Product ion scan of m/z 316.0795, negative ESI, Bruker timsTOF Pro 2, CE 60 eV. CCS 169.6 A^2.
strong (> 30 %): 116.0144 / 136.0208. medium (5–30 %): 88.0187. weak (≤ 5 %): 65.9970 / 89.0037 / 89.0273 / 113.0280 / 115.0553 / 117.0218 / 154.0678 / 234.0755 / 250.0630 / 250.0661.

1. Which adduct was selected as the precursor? [M-H]-
2. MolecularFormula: C17H13F2NO3
3. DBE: 11
4. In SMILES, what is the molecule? C1c2ccccc2C(=O)OC1(C)C(=O)Nc1ccc(F)cc1F
5. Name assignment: N-(2,4-difluorophenyl)-3-methyl-1-oxo-3,4-dihydro-1H-2-benzopyran-3-carboxamide
